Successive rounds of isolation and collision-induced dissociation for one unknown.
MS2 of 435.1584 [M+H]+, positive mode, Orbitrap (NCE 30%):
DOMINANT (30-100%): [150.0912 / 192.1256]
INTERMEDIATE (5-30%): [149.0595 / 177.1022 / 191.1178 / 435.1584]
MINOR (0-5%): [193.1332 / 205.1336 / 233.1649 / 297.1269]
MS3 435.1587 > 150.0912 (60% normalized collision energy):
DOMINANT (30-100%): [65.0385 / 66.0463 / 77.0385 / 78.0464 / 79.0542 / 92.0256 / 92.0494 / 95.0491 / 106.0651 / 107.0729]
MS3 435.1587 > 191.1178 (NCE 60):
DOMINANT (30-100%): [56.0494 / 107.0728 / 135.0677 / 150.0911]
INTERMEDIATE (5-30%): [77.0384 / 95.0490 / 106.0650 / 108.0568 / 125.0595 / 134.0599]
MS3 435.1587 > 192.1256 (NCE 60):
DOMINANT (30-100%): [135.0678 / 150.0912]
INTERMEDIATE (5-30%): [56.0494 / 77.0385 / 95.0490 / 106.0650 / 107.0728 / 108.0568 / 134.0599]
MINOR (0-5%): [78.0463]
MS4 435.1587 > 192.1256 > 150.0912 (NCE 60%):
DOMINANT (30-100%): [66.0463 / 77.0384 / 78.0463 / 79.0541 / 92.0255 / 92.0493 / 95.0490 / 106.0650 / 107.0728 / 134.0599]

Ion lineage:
C21H27N2O6S+ -(C12H15NO5S)-> C9H12NO+
C21H27N2O6S+ -(C10H12O5S)-> C11H15N2O+
C21H27N2O6S+ -(C10H11O5S)-> C11H16N2O+ -(C2H4N)-> C9H12NO+
formula	C21H26N2O6S
smiles	c1(OC)cccc(N2CCN(S(=O)(=O)CCCOc3ccc4c(c3)OCO4)CC2)c1
